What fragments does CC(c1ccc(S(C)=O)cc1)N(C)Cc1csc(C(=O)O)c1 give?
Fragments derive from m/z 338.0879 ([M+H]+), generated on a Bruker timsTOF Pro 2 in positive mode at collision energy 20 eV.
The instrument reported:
BIG PEAKS: 167.053 [C9H11OS+]
MID-SIZE PEAKS: 172.043 [C7H10NO2S+], 141.001 [C6H5O2S+], 121.065
Collision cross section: 184.6
